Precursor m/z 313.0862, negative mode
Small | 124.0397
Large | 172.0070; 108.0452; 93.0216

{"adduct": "[M-H]-", "candidate_formulas": "C11H20F2N2O2S2 (+0.2 ppm), C13H18N2O5S (-0.5 ppm), C19H16F2S (-1.9 ppm); 63 CHNOPSFCl formulas within 10 ppm", "formula": "C13H18N2O5S", "groups": "carboxylic acid; methoxy; sulfonamide; pyridine; piperidine", "smiles": "COc1cncc(S(=O)(=O)N2CCCC(C)C2C(=O)O)c1", "instrument": "Bruker timsTOF Pro 2", "collision_energy": "40 eV", "ccs": "164.9"}
